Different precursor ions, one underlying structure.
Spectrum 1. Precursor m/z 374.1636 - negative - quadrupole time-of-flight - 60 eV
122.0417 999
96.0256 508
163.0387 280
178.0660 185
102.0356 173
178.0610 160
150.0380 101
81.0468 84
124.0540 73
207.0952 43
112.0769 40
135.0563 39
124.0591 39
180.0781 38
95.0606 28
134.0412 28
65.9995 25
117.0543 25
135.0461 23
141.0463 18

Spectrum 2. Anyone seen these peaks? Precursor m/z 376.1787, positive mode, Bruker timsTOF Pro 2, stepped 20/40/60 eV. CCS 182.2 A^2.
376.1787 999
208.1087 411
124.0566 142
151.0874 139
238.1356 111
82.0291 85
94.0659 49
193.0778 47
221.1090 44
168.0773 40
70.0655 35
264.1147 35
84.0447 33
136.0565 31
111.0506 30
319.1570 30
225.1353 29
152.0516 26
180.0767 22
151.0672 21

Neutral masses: 375.1709 from 374.1636 as [M-H]-, 375.1714 from 376.1787 as [M+H]+.
formula	C18H22FN5O3
fragments	from the [M-H]- precursor, 207.0952 C11H12FN2O-, 178.0610 C8H8N3O2-, 150.0380 C8H5FNO-, 122.0417 C7H5FN-, 96.0256 C5H3FN-
smiles	Cn1c(N2CCC(NC(=O)CCc3cncc(F)c3)C2)cc(=O)n(C)c1=O
